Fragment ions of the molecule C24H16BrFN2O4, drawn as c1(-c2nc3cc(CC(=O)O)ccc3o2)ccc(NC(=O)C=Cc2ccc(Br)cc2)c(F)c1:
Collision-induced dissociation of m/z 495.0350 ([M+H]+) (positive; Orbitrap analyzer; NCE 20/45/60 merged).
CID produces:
287.0830 999
208.9595 238 C9H6BrO+
180.9644 191 C8H6Br+
242.0845 155 C14H11FN2O+
495.0375 74
102.0459 69 C8H6+
119.0850 63
288.0664 46
